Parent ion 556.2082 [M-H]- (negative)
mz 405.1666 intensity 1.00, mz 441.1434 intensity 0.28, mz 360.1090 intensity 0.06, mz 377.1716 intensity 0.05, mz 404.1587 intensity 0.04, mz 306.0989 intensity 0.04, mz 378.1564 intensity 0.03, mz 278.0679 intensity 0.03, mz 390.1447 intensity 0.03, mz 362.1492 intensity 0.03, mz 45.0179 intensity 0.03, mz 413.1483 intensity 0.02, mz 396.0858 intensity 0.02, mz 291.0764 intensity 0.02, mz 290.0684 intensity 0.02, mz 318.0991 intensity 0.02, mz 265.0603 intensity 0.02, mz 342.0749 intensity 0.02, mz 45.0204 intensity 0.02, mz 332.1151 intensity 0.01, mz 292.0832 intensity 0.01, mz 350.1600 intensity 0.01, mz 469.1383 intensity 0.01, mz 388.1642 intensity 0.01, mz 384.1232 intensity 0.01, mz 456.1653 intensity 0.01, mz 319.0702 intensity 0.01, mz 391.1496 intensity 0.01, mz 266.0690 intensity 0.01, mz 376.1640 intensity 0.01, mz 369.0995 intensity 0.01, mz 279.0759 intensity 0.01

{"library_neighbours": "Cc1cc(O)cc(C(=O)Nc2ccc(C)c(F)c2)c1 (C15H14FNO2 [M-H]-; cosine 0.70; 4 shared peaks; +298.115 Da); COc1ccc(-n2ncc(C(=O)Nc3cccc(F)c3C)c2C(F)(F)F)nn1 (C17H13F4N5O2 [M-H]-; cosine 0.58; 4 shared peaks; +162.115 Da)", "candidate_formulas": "C27H35F3NO6P (+0.1 ppm), C26H32ClN7O5 (+0.2 ppm), C25H34F6NO4P (+4.5 ppm); 226 CHNOPSFCl formulas within 5 ppm", "formula": "C26H32ClN7O5", "fragments": "441.1434 C21H22ClN6O3-; 378.1564 C20H20N5O3-; 306.0989 C16H12N5O2-", "groups": "amide; methoxy; aniline nitrogen; benzene ring; pyridine; piperidine; pyrimidine", "smiles": "CNC(=O)COc1cc2cc(Nc3nc(N4CCC(C(=O)N(C)C)CC4)ncc3Cl)cc(OC)c2n(C)c1=O", "instrument": "Orbitrap ID-X", "collision_energy": "60% (normalized)"}
